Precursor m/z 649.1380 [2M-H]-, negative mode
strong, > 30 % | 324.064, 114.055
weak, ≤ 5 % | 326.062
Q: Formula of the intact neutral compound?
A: C15H16ClNO5
Q: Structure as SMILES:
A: O=C(O)CN(C(=O)Cc1cc(Cl)c2c(c1)OCCO2)C1CC1
Q: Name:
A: 2-[2-(8-chloro-2,3-dihydro-1,4-benzodioxin-6-yl)-N-cyclopropylacetamido]acetic acid
Q: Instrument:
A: Bruker timsTOF Pro 2
Q: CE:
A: stepped 20/40/60 eV
Q: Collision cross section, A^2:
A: 230.7
